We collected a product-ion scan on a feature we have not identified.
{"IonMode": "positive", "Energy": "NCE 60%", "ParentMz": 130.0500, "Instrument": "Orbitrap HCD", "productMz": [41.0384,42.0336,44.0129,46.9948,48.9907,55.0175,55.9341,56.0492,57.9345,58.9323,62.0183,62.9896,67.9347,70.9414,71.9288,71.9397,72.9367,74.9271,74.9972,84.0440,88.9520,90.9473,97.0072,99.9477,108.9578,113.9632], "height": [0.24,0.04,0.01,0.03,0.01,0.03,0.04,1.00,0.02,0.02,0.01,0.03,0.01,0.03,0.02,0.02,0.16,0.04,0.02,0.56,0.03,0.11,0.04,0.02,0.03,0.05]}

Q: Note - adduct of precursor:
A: [M+H]+
Q: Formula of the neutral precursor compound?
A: C5H7NO3
Q: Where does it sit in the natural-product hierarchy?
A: Amino acids and Peptides > Small peptides
Q: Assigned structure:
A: O=C1CCC(C(=O)O)N1
Q: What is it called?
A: L-Pyroglutamic acid
